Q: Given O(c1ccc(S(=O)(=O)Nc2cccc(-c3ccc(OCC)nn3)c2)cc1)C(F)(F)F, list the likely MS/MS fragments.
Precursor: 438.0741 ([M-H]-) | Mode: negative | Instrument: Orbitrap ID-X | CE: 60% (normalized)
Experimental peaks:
# mz,Height,ion
84.990,999,CF3O-
186.066,384,
214.098,227,C12H12N3O-
410.042,205,C17H11F3N3O4S-
340.025,198,
185.058,151,
277.085,130,
224.983,117,
